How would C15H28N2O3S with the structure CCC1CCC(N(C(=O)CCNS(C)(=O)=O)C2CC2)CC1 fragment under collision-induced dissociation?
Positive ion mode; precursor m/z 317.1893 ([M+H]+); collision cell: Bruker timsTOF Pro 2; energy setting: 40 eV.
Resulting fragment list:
69.0711:9 108.0122:100 111.1179:12 112.0767:3 137.0412:3 138.0441:2 150.0223:4 168.1755:26
